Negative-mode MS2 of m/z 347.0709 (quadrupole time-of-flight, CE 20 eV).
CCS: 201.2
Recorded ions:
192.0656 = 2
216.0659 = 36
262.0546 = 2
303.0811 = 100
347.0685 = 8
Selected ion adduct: [M-H]-
If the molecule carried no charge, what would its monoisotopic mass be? 348.0780
Which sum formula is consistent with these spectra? C16H16N2O5S
Proposed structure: O=C(NCCc1nc(C(=O)O)cs1)c1ccc2c(c1)OCCCO2
